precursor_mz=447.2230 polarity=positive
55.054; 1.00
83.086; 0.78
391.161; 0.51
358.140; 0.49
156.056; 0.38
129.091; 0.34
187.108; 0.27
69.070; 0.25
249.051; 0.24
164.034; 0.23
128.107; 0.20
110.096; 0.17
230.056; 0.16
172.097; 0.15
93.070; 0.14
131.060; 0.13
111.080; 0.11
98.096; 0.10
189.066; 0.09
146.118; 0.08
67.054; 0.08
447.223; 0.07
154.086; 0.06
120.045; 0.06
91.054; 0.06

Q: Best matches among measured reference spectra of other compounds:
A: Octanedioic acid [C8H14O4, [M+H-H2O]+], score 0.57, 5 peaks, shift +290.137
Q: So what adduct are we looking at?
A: [M+H]+
Q: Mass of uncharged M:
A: 446.2165
Q: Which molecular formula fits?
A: C22H30N4O6
Q: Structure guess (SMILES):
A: N(CCCCCCC(=O)NO)C(=O)c1cc(-c2ccc(NC(=O)OC(C)(C)C)cc2)on1
Q: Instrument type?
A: Orbitrap ID-X
Q: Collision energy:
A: merged NCE 15/20/60
